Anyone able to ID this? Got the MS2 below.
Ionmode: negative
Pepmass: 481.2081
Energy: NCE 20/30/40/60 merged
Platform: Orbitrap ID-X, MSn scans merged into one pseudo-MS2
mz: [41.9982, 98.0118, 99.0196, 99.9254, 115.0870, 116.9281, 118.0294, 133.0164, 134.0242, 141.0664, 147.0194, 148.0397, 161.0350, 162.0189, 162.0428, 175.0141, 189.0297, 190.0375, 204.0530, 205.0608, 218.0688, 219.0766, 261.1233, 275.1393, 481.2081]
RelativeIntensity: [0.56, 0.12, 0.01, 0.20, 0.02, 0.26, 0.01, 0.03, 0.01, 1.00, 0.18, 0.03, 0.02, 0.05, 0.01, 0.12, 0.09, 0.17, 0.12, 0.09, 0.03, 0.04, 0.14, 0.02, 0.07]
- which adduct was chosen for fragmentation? [M-H]-
- Write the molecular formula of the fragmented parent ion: C25H29N4O6-
- What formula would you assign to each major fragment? 261.1233 C14H17N2O3-; 141.0664 C6H9N2O2-; 41.9982 CNO-
- m/z 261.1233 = C14H17N2O3-
- what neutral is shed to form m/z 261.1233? C11H12N2O3
- Marker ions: 41.9982 = cyanate
- Give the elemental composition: C25H30N4O6
- IHD? 13
- SMILES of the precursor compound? c1(O)ccc(CCNC(=O)C(NC(=O)Cn2cnc3cc(OC)c(OC)cc3c2=O)C(C)C)cc1
